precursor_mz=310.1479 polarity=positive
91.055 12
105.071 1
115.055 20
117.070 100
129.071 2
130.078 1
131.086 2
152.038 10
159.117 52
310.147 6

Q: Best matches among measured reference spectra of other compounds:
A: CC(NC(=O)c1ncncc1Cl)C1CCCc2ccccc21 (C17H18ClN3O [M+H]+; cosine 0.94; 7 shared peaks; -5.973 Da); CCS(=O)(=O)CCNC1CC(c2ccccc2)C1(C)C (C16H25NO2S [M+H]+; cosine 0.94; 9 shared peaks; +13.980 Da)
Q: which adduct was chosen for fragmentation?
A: [M+H]+
Q: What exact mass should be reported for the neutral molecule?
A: 309.1399
Q: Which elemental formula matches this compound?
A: C16H23NO3S
Q: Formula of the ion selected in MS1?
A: C16H24NO3S+
Q: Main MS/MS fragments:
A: 159.117 C12H15+; 152.038 C4H10NO3S+; 117.070 C9H9+; 115.055 C9H7+; 91.055 C7H7+
Q: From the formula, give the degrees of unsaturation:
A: 6
Q: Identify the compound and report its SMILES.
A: CCS(=O)(=O)CC(=O)NCC1(C)CCCc2ccccc21
Q: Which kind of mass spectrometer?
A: Bruker timsTOF Pro 2
Q: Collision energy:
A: stepped 20/40/60 eV
Q: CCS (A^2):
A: 170.0
